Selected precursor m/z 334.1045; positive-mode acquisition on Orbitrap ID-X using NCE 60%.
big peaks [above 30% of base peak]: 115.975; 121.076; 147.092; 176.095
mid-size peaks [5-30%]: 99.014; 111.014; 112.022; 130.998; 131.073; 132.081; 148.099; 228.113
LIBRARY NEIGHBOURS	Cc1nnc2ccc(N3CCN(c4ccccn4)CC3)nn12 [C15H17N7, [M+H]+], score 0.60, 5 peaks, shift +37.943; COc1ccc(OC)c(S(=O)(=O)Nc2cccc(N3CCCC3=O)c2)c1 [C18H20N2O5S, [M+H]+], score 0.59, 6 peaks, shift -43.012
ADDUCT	[M+H]+
NEUTRAL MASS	333.0970
FORMULA	C16H19N3OS2
FRAGMENTS	176.095 C10H12N2O+; 147.092 C9H11N2+; 132.081 C9H10N+; 121.076 C7H9N2+; 111.014 C5H5NS+
SMILES	CSCc1cnc(CNc2ccc3c(c2)CCCC(=O)N3)s1
